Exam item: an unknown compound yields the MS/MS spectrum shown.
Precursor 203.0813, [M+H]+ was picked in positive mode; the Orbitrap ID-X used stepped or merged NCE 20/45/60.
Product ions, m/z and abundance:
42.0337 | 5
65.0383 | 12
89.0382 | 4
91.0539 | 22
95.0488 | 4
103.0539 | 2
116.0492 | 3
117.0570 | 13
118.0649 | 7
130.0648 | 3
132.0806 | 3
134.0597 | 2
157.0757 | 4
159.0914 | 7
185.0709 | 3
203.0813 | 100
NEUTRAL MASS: 202.0742
PRECURSOR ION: C11H11N2O2+
FRAGMENTS: 185.0709 C11H9N2O+; 159.0914 C10H11N2+; 157.0757 C10H9N2+; 95.0488 C6H7O+; 89.0382 C7H5+
NEUTRAL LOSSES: H2O (water) to 185.0709, CO2 (carbon dioxide) to 159.0914, CH2O2 (formic acid (or H2O + CO)) to 157.0757
FORMULA: C11H10N2O2
RDBE: 8
GROUPS: carboxylic acid; benzene ring; pyrazole
NAME: 3-(3-methyl-1H-pyrazol-1-yl)benzoic acid
SMILES: c1cc(C(=O)O)cc(-n2ccc(C)n2)c1
